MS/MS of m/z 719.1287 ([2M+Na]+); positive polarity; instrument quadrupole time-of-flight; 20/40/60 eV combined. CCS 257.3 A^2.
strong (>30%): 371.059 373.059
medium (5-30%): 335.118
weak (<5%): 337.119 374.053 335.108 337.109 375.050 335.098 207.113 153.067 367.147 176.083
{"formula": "C17H17ClN2O2S", "groups": "amide, benzene ring, piperidine, thiophene, aryl chloride", "smiles": "O=C(NC1CCN(C(=O)c2cccc(Cl)c2)CC1)c1ccsc1", "name": "N-[1-(3-chlorobenzoyl)piperidin-4-yl]thiophene-3-carboxamide"}
